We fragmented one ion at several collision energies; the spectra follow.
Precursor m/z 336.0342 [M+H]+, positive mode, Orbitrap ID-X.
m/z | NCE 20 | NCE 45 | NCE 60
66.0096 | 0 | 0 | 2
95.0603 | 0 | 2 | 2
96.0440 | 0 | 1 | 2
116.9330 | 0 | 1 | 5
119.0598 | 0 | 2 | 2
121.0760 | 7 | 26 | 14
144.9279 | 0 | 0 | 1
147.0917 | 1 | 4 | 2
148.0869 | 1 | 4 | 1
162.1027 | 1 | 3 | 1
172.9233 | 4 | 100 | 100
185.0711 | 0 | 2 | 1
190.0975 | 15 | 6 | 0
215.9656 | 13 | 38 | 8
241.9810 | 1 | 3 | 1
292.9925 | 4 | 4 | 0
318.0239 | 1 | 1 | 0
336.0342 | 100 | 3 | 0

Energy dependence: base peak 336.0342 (C14H15BrN3O2+) at low CE -> 172.9233 (C5H2BrO2+) at high CE.
FRAGMENTS: 215.9656 C7H7BrNO2+; 190.0975 C10H12N3O+; 172.9233 C5H2BrO2+; 121.0760 C7H9N2+
FORMULA: C14H14BrN3O2
SMILES: n1ccccc1N1CCN(C(=O)c2ccc(Br)o2)CC1
